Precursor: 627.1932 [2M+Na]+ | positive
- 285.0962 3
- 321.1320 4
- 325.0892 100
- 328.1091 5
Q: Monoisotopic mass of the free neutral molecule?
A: 302.1015
Q: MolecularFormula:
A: C14H14N4O4
Q: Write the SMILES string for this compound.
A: n1cncn1-c1ccc(C(=O)N2CCOCC2C(=O)O)cc1
Q: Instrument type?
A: Bruker timsTOF Pro 2
Q: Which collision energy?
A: 20 eV
Q: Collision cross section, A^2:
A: 252.8
